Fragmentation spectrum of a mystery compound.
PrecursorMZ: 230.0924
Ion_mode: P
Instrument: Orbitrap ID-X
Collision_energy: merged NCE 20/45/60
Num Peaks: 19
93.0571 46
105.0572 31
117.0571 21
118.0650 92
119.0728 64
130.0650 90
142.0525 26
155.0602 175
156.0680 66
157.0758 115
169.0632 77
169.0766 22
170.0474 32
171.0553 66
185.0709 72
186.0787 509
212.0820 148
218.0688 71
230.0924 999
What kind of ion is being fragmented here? [M+H]+. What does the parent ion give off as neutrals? H2O (water) to 212.0820. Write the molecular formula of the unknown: C12H11N3O2. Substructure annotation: methoxy, pyridine. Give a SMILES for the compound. COc1cc(C=NO)nc(-c2ccccn2)c1. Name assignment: (E)-4-Methoxy(2,2'-bipyridine)-6-carboxaldehyde oxime.
